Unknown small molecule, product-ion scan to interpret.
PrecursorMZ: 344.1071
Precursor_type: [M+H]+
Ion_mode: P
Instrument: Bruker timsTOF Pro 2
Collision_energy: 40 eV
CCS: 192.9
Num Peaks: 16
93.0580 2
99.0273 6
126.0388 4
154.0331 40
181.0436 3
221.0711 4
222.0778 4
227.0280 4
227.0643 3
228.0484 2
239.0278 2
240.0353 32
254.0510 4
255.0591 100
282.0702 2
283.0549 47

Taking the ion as [M+H]+, the neutral mass is 344.1071 - 1.0073 = 343.0998 Da.
Tolerance 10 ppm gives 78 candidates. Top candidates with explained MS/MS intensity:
C12H20F3N3OS2 -0.5 ppm, 96%
C15H11F2N7O +1.5 ppm, 94%
C17H17N3O3S +2.2 ppm, 100%
C13H21F3NO2PS +4.5 ppm, 99%
C9H13F4N7O3 -5.2 ppm, 97%
Result: C17H17N3O3S explains the most MS/MS signal at +2.2 ppm, RDBE 11.
Top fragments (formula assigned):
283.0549 C15H11N2O2S+, loss of C2H7NO
255.0591 C14H11N2OS+, loss of C3H7NO2
254.0510 C14H10N2OS+, loss of C3H8NO2
240.0353 C13H8N2OS+, loss of C4H10NO2
227.0280 C12H7N2OS+, loss of C5H11NO2
Which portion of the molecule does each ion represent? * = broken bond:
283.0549 *C(=O)c1cccc(Oc2ncnc3sc(CC)cc23)c1
255.0591 *c1cccc(Oc2ncnc3sc(CC)cc23)c1
254.0510 *c1cccc(Oc2ncnc3sc(CC)cc23)c1
240.0353 *Cc1cc2c(Oc3cccc(*)c3)ncnc2s1
Thus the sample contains 3-({6-ethylthieno[2,3-d]pyrimidin-4-yl}oxy)-N-(2-hydroxyethyl)benzamide (C17H17N3O3S), drawn as CCc1cc2c(Oc3cccc(C(=O)NCCO)c3)ncnc2s1.
